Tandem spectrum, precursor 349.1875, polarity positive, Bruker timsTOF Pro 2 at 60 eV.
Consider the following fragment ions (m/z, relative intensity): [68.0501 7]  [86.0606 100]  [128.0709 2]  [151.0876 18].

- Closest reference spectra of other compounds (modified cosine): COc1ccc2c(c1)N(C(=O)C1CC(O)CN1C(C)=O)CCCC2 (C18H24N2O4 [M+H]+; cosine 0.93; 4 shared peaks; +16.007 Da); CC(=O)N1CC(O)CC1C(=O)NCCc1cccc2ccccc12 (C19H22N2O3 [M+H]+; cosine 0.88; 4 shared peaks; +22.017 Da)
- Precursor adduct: [M+H]+
- Formula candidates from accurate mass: C17H24N4O4 (+1.3 ppm), C11H25N8O3P (+4.3 ppm), C15H21FN8O (-5.8 ppm), C14H25F5N2O2 (-9.8 ppm); 38 CHNOPSFCl formulas within 10 ppm
- Which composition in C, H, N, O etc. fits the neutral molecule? C17H24N4O4
- Which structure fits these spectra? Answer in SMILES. COc1ccnc(N2CCN(C(=O)C3CC(O)CN3C(C)=O)CC2)c1
- Proposed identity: 1-[(2R,4R)-4-hydroxy-2-[4-(4-methoxypyridin-2-yl)piperazine-1-carbonyl]pyrrolidin-1-yl]ethan-1-one
